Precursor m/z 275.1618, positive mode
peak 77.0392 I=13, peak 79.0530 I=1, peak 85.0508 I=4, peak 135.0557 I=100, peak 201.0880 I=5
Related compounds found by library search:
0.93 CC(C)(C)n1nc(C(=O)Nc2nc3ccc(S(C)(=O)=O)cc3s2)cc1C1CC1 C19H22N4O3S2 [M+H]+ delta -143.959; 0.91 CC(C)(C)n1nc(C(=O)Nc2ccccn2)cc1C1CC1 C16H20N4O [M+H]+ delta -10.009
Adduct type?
[M+H]+
Formulas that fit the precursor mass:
C13H18N6O (+1.1 ppm), C18H20F2 (+4.4 ppm), C12H23ClN4O (-5.5 ppm), C12H22N2O5 (+6.0 ppm), C15H27ClS (+8.5 ppm); 14 CHNOPSFCl formulas within 10 ppm
What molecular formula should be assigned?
C13H18N6O
Groups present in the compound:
amide, pyrazole
Which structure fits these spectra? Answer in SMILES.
CC(C)(C)n1nc(C(=O)Nc2nnc[nH]2)cc1C1CC1
MS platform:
Bruker timsTOF Pro 2
Collision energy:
40 eV
CCS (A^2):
169.0
